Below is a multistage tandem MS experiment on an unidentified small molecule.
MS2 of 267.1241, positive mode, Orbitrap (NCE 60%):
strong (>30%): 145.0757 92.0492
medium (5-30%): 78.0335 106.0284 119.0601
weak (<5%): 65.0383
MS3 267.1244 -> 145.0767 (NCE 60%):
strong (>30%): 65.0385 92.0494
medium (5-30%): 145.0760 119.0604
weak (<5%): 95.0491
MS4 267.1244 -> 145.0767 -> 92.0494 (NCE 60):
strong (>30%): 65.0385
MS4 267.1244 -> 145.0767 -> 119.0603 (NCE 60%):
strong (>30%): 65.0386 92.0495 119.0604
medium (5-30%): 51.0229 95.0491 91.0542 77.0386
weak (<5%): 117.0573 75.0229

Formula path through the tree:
C15H15N4O+ -(C6H6N2O)-> C9H9N2+ -(C3H3N)-> C6H6N+
C15H15N4O+ -(C6H6N2O)-> C9H9N2+ -(C2H2)-> C7H7N2+
ADDUCT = [M+H]+
FORMULA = C15H14N4O
SMILES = CC(NC(=O)c1cccnc1)c1nc2ccccc2[nH]1
